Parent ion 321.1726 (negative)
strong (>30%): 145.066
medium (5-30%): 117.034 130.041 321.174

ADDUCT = [M-H]-
CANDIDATE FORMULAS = C19H22N4O (+1.6 ppm), C15H27FO6 (+2.2 ppm), C15H30O5S (-4.7 ppm); 26 CHNOPSFCl formulas within 10 ppm
FORMULA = C19H22N4O
FRAGMENTS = 145.066 C10H9O-; 130.041 C7H4N3-; 117.034 C8H5O-
GROUPS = phenol, benzene ring, pyrrolidine, pyrimidine
SMILES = Oc1ccc(C2=CCN(c3cc(N4CCCC4)ncn3)CC2)cc1
NAME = 4-{1-[6-(pyrrolidin-1-yl)pyrimidin-4-yl]-1,2,3,6-tetrahydropyridin-4-yl}phenol
INSTRUMENT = Bruker timsTOF Pro 2
COLLISION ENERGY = 20/40/60 eV combined
CCS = 196.2
